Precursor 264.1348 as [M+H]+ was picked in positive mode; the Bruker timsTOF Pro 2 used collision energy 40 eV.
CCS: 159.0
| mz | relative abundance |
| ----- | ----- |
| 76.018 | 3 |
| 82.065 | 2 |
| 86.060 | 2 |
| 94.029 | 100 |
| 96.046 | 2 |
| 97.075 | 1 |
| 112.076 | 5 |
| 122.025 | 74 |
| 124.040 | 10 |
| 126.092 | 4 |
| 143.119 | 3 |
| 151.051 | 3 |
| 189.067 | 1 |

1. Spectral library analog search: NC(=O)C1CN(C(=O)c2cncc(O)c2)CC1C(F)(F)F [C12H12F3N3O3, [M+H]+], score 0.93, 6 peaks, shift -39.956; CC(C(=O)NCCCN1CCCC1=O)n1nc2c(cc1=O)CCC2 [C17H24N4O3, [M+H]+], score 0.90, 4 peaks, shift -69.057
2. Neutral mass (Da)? 263.1270
3. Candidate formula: C13H17N3O3
4. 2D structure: CN1CCOC2CN(C(=O)c3cncc(O)c3)CC21
